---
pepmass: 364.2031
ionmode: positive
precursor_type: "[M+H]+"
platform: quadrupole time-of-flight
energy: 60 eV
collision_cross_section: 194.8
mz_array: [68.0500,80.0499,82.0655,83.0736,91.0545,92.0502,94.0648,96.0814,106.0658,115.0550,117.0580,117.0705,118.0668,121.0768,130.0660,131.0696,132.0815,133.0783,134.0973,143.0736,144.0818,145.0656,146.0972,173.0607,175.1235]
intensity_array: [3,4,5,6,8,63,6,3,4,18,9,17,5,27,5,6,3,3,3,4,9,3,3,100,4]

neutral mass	363.1947
precursor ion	C22H26N3O2+
fragments	173.0607 C11H9O2+, 121.0768 C7H9N2+, 92.0502 C6H6N+
formula	C22H25N3O2
rdbe	12
groups	amide; tertiary amine; benzene ring; pyridine; piperidine; furan
smiles	Cc1c(C(=O)NC2CCN(Cc3ccccn3)CC2)oc2c(C)cccc12
